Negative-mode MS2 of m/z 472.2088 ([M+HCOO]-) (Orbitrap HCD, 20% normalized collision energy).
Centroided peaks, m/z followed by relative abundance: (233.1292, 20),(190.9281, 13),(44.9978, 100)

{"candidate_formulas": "C23H29N3O5 (-0.3 ppm), C17H30N7O4P (+2.1 ppm), C23H32ClF2NO2 (+3.8 ppm); 47 CHNOPSFCl formulas within 5 ppm", "formula": "C23H29N3O5", "fragments": "233.1292 C13H17N2O2-", "groups": "lactam; methoxy; urea; benzene ring", "smiles": "CCOc1ccc(N2CC(CNC(=O)NCc3ccc(OC)c(OC)c3)CC2=O)cc1"}
